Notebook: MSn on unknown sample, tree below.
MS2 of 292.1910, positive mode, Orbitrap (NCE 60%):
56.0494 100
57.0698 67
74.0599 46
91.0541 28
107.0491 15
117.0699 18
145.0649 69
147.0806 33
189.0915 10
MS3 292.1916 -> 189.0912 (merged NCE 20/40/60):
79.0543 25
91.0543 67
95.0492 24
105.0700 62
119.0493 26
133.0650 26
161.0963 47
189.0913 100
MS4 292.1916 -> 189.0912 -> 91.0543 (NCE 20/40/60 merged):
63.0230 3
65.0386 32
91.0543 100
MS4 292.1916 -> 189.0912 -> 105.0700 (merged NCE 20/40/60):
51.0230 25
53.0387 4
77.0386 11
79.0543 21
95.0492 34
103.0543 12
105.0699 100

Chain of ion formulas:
C17H26NO3+ -(C5H13NO)-> C12H13O2+ -(C5H6O2)-> C7H7+
C17H26NO3+ -(C5H13NO)-> C12H13O2+ -(C4H4O2)-> C8H9+
- which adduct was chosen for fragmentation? [M+H]+
- Molecular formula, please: C17H25NO3
- Any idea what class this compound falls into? Benzenoids > Tetralins
- Assigned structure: CC(C)(C)NCC(O)COc1cccc2c1CCCC2=O
- Name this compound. Levobunolol
